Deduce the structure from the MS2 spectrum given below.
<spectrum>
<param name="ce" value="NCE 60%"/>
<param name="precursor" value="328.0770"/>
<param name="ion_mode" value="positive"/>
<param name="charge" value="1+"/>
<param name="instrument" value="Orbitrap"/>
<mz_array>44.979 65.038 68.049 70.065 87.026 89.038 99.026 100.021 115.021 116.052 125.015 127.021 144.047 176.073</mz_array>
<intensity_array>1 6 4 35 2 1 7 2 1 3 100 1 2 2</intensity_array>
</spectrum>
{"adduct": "[M+H]+", "neutral_mass": "327.0696", "precursor_ion": "C15H19ClNO3S+", "fragments": "125.015 C7H6Cl+, 116.052 C5H10NS+, 99.026 C5H7S+, 70.065 C4H8N+, 68.049 C4H6N+", "diagnostic_ions": "125.015 = chlorobenzyl, 70.065 = pyrrolinium (proline/pyrrolidine immonium)", "formula": "C15H18ClNO3S", "rdbe": "7", "groups": "ester, amide, methoxy, thioether, benzene ring, pyrrolidine, aryl chloride", "smiles": "C(=O)(CSC1CCN(C(=O)Cc2ccccc2Cl)C1)OC"}
